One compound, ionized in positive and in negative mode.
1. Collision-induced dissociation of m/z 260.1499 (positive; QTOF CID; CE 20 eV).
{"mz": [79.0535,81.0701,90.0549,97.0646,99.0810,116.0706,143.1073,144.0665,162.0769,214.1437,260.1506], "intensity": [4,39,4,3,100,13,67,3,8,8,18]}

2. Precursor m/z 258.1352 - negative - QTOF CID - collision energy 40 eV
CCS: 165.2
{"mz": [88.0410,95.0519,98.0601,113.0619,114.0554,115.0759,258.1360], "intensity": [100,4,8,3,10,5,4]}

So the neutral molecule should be 259.1426 from 260.1499 as [M+H]+; 259.1425 from 258.1352 as [M-H]-.
1. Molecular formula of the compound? C12H21NO5
2. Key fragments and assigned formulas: from the [M-H]- precursor, 115.0759 C6H11O2-; 114.0554 C5H8NO2-; 98.0601 C5H8NO-; 95.0519 C6H7O-; 88.0410 C3H6NO2-
3. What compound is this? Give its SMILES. CC(NC(=O)C(C)OCC1CCCCO1)C(=O)O
4. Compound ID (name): 2-{2-[(oxan-2-yl)methoxy]propanamido}propanoic acid
